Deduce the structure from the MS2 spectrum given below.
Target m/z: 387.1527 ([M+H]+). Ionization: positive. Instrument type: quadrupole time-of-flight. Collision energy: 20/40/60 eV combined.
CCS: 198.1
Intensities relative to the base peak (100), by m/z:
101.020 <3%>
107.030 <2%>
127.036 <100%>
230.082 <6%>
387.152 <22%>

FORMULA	C21H20F2N2O3
SMILES	CCCCN1C(=O)c2ccc(C(=O)N(C)Cc3ccc(F)cc3F)cc2C1=O
